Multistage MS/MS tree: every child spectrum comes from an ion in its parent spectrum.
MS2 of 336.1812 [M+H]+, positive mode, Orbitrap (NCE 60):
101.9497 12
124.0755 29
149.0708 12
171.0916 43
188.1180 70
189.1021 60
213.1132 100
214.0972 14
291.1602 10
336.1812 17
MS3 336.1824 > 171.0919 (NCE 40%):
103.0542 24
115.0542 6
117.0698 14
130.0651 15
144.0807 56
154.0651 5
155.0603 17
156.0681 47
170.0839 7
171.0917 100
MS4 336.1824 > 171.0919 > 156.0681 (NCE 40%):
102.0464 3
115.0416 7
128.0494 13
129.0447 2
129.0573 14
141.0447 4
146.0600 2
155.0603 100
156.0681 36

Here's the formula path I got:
C19H22N5O+ -(C8H11N3O)-> C11H11N2+ -(CH3)-> C10H8N2+
- Deduce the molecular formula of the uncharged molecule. C19H21N5O
- Compound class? Organoheterocyclic compounds > Diazanaphthalenes > Benzodiazines
- Which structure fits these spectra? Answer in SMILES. Cc1cc(C)c2nc(Nc3nc(=O)c4c([nH]3)CCCC4)nc(C)c2c1
- Compound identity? 2-[(4,6,8-trimethylquinazolin-2-yl)amino]-3,4,5,6,7,8-hexahydroquinazolin-4-one
